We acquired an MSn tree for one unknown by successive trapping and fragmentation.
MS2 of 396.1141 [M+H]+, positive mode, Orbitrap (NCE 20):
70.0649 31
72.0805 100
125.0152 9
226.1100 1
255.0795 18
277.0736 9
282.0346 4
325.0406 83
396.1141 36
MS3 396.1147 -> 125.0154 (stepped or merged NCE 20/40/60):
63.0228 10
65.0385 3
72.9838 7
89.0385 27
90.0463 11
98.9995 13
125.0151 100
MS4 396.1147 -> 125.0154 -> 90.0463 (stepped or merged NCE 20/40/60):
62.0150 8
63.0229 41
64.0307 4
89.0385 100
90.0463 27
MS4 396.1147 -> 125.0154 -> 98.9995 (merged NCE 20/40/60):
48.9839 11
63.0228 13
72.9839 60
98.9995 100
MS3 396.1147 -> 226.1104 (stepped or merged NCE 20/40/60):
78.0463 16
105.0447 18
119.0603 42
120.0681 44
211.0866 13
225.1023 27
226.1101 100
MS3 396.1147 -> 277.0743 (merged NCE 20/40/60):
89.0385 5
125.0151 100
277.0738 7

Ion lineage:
C18H23ClN3O3S+ -(C11H17N3O3S)-> C7H6Cl+ -(Cl)-> C7H6+
C18H23ClN3O3S+ -(C11H17N3O3S)-> C7H6Cl+ -(C2H2)-> C5H4Cl+
1. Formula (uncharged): C18H22ClN3O3S
2. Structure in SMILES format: Cc1[nH]c(C(=O)NCc2ccccc2Cl)c(C)c1S(=O)(=O)N1CCCC1
3. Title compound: N-[(2-CHLOROPHENYL)METHYL]-3,5-DIMETHYL-4-(PYRROLIDINE-1-SULFONYL)-1H-PYRROLE-2-CARBOXAMIDE
